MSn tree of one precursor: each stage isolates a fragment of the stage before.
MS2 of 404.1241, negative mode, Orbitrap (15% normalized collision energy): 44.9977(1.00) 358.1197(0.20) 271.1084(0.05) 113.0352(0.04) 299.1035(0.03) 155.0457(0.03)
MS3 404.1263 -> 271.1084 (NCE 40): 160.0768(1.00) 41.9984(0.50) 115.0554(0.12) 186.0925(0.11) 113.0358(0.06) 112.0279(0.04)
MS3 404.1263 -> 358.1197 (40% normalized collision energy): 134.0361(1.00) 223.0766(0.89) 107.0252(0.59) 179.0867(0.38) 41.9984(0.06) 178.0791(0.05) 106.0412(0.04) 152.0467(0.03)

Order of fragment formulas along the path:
C22H18N3O5- -(CH2O2)-> C21H16N3O3-
Adduct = [M+HCOO]-
Formula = C21H17N3O3
Smiles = O=C(NCc1ncccn1)c1ccc2c(c1)CC(c1ccccc1)OC2=O
Name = 1-oxo-3-phenyl-N-[(pyrimidin-2-yl)methyl]-3,4-dihydro-1H-2-benzopyran-6-carboxamide
